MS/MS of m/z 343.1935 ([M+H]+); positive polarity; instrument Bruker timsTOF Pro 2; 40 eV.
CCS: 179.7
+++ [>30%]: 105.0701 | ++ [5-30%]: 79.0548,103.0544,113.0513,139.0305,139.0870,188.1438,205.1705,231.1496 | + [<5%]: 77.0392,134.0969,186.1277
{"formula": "C19H23FN4O", "groups": "tertiary amine, urea, benzene ring, pyridine, pyrrolidine, aryl fluoride", "smiles": "O=C(NCC1CCN(CCc2ccccc2)C1)Nc1ccncc1F"}
